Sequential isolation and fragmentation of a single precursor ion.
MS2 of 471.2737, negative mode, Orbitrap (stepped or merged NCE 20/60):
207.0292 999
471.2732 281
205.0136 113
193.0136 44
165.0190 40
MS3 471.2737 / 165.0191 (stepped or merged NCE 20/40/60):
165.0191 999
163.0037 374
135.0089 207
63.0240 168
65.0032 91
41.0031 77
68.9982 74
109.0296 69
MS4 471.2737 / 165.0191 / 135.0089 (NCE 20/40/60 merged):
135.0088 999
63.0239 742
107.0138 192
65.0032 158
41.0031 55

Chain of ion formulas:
C28H39O6-, minus C20H34O2 gives C8H5O4-, minus CH2O gives C7H3O3-
- Which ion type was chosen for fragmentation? [M-H]-
- Molecular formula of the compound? C28H40O6
- Which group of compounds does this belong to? Lipids and lipid-like molecules > Prenol lipids > Sesquiterpenoids
- Write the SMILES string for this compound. CC(C)CC(c1c(O)c(C=O)c(O)c(C=O)c1O)C1(C)CCC2C1C1C(CCC2(C)O)C1(C)C
- Producer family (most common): Myrtaceae
